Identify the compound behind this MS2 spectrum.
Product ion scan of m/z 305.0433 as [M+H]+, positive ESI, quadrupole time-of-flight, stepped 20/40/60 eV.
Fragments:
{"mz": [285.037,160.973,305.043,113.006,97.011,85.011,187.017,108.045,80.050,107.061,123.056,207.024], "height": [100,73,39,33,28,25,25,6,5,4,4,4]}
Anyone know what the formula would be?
C11H13FN2O3S2
Q: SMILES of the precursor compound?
Cc1ccsc1S(=O)(=O)Nc1cc(C(C)(C)F)on1
